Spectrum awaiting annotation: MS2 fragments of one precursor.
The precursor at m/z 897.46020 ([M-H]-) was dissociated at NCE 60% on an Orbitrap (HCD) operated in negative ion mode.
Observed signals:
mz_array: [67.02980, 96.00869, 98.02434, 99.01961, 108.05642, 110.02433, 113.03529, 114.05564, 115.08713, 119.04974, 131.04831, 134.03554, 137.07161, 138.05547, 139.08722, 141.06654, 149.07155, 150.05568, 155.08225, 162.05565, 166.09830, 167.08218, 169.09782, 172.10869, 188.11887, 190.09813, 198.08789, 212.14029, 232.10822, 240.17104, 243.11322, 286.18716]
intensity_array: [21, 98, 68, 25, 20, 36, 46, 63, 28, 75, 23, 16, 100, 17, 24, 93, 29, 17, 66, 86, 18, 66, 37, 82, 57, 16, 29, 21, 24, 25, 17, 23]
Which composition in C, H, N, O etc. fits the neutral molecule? C41H62N12O11. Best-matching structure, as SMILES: CCC(C)C(NC(=O)C(Cc1ccc(O)cc1)NC(=O)C(NC(=O)C(CCCN=C(N)N)NC(=O)C(N)CC(=O)O)C(C)C)C(=O)NC(Cc1cnc[nH]1)C(=O)N1CCCC1C(=O)O. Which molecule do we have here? Angiotensin (1-7).
